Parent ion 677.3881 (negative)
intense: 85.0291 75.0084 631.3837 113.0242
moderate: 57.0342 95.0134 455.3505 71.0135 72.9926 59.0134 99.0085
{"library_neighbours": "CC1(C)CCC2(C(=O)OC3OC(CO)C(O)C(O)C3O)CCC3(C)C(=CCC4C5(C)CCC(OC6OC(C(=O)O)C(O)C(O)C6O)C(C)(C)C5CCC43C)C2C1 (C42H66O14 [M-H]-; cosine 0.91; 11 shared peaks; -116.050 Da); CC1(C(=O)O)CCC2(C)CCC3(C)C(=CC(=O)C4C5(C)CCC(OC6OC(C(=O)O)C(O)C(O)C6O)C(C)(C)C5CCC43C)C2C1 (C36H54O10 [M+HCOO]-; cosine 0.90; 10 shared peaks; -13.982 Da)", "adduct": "[M+HCOO]-", "formula": "C36H56O9", "precursor_ion": "C37H57O11-", "diagnostic_ions": "113.0242 = hexuronic-acid or hexose ring fragment, 59.0134 = acetate or sugar cross-ring ion", "class": "Terpene glycosides", "np_class": "Terpenoids; Triterpenoids", "groups": "carboxylic acid, alcohol, glycoside", "smiles": "CC1(C)CCC2(C(=O)O)CCC3(C)C(=CCC4C5(C)CCC(OC6OC(C(=O)O)C(O)C(O)C6O)C(C)(C)C5CCC43C)C2C1", "name": "Calenduloside E", "reported_from": "Hedera taurica, Aralia elata, Hedera helix, Hedera canariensis, among others", "instrument": "Orbitrap ID-X, MSn scans merged into one pseudo-MS2", "collision_energy": "stepped or merged NCE 15/20/40/60"}
